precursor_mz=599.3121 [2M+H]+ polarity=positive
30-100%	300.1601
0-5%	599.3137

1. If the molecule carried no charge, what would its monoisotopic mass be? 299.1521
2. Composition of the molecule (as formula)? C18H21NO3
3. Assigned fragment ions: 300.1601 C18H22NO3+
4. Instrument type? Bruker timsTOF Pro 2
5. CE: 20 eV
6. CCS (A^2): 242.4
